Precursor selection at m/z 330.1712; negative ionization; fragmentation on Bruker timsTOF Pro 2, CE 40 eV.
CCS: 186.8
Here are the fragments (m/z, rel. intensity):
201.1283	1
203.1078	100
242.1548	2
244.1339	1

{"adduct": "[M-H]-", "neutral_mass": "331.1784", "formula": "C19H25NO4", "fragments": "203.1078 C13H15O2-", "name": "2-[4-(4-phenylcyclohexanecarbonyl)morpholin-2-yl]acetic acid", "smiles": "O=C(O)CC1CN(C(=O)C2CCC(c3ccccc3)CC2)CCO1"}
